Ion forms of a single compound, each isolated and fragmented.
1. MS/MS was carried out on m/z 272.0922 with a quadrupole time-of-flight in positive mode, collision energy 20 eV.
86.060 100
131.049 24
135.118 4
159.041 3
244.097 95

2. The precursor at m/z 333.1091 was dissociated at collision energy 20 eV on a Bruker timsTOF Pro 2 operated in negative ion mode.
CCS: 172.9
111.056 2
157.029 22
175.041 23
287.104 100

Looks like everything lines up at 288.1115 from 272.0922 as [M+H-NH3]+; 288.1109 from 333.1091 as [M+HCOO]- neutral.
Formula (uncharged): C15H16N2O4
List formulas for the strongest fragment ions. from the [M+H-NH3]+ precursor, 244.097 C14H14NO3+; 131.049 C9H7O+; 86.060 C4H8NO+
Molecular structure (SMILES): NC(=O)C1COCCN1C(=O)Cc1coc2ccccc12
Library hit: 4-[2-(1-benzofuran-3-yl)acetyl]morpholine-3-carboxamide
